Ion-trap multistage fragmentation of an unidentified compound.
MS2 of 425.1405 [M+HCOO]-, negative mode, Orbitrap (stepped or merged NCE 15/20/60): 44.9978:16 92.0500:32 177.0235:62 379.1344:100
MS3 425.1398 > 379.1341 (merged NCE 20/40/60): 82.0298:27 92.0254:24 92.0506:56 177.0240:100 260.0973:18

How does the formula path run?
C20H21N6O3S- -(CH2O2)-> C19H19N6OS-
State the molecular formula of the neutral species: C19H20N6OS. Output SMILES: N1(c2ccnc(-c3nccs3)n2)CCN(CC(=O)Nc2ccccc2)CC1.
